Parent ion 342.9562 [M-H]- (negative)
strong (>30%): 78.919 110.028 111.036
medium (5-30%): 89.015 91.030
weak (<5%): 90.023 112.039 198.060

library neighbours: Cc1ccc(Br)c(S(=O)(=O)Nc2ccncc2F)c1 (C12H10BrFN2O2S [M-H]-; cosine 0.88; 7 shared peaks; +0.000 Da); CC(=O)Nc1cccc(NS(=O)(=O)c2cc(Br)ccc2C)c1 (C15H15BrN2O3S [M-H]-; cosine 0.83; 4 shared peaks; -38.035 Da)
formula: C12H10BrFN2O2S
fragments: 111.036 C5H4FN2-; 91.030 C5H3N2-; 78.919 Br-
smiles: Cc1cc(Br)cc(S(=O)(=O)Nc2ccncc2F)c1
instrument: Bruker timsTOF Pro 2
collision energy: 60 eV
ccs: 164.4
